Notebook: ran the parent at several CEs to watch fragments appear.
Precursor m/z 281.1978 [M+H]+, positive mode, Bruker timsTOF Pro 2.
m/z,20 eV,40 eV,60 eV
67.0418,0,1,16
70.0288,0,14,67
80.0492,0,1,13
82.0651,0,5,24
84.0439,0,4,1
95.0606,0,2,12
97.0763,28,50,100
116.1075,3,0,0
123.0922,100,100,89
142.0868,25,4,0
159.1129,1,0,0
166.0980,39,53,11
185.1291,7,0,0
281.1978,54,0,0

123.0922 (C7H11N2+) is most intense at low collision energy but is overtaken by 97.0763 (C5H9N2+) at high collision energy.
Fragments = 166.0980 C8H12N3O+; 142.0868 C7H12NO2+; 123.0922 C7H11N2+; 97.0763 C5H9N2+; 95.0606 C5H7N2+; 82.0651 C5H8N+; 80.0492 C5H6N+; 70.0288 C3H4NO+
Formula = C14H24N4O2
Name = N-[1-(1,5-dimethyl-1H-pyrazol-4-yl)ethyl]-2,6-dimethylmorpholine-4-carboxamide
Smiles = Cc1c(C(C)NC(=O)N2CC(C)OC(C)C2)cnn1C
